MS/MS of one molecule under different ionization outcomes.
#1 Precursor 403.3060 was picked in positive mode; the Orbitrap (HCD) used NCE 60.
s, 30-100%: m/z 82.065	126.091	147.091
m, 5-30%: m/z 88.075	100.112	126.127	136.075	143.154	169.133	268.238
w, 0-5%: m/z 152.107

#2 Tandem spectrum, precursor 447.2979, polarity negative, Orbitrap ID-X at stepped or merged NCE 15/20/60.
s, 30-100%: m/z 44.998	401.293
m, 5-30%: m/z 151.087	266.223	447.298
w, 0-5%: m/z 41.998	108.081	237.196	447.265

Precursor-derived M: 402.2987 from 403.3060 as [M+H]+, 402.2997 from 447.2979 as [M+HCOO]-.
1. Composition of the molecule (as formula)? C23H38N4O2
2. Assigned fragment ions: from the [M+HCOO]- precursor, 401.293 C23H37N4O2-; 266.223 C15H28N3O-
3. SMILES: Cc1[nH]c(C(=O)N2CCC(CC(=O)NCCN3CCCCCC3)CC2)c(C)c1C
4. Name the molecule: N-[2-(azepan-1-yl)ethyl]-2-[1-(3,4,5-trimethyl-1H-pyrrole-2-carbonyl)piperidin-4-yl]acetamide
